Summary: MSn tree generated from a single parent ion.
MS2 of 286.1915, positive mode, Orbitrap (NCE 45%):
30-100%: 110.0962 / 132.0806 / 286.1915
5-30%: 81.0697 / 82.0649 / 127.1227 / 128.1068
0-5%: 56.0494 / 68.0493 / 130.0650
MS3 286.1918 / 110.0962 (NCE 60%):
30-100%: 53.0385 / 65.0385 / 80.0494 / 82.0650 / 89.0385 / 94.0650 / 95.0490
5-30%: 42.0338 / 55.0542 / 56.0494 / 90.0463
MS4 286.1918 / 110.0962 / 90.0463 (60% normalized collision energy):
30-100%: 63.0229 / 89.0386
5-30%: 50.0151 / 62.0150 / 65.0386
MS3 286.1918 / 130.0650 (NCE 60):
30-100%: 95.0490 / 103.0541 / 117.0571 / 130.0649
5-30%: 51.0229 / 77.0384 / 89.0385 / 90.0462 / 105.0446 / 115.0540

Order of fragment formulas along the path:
C17H24N3O+, minus C10H12N2O gives C7H12N+, minus H6N gives C7H6+
C17H24N3O+, minus C8H16N2O gives C9H8N+
Precursor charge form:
[M+H]+
What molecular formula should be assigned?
C17H23N3O
Suggested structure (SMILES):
O=C(NC1CN2CCC1CC2)C1CCNc2ccccc21
What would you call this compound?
N-{1-azabicyclo[2.2.2]octan-3-yl}-1,2,3,4-tetrahydroquinoline-4-carboxamide
